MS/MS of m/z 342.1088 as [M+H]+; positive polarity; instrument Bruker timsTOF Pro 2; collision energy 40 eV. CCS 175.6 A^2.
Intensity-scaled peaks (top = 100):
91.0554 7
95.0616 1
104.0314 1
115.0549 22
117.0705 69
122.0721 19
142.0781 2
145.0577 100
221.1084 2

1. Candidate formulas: C15H17F2N3O2S (+1.7 ppm), C17H15F4NO2 (-6.9 ppm), C9H18Cl2FN9 (-9.1 ppm); 79 CHNOPSFCl formulas within 10 ppm
2. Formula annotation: C15H17F2N3O2S
3. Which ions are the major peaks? 145.0577 C6H7F2N2+
4. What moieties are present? sulfonamide; benzene ring; pyrazole
5. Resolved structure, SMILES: Cn1cc(C(F)F)c(CNS(=O)(=O)C2Cc3ccccc3C2)n1
